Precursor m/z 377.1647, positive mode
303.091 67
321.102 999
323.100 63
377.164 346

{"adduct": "[M+H]+", "neutral_mass": "376.1569", "candidate_formulas": "C13H27F2N2O6P (-0.1 ppm), C18H24N4O3S (+1.4 ppm), C17H27Cl2FN4 (-6.0 ppm); 96 CHNOPSFCl formulas within 10 ppm", "formula": "C18H24N4O3S", "groups": "amide, sulfonamide, benzene ring, pyrrolidine, pyrazole", "smiles": "CCC(C)n1nccc1NC(=O)c1cccc(S(=O)(=O)N2CCCC2)c1", "instrument": "Bruker timsTOF Pro 2", "collision_energy": "20 eV", "ccs": "195.3"}
